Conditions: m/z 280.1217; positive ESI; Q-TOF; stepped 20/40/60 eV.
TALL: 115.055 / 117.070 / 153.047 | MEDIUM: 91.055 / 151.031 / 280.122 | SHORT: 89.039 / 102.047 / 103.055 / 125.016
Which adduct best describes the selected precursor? [M+H]+
Formula: C14H18ClN3O
Structure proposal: CCc1cccc(Cl)c1CNc1nnc(C(C)C)o1
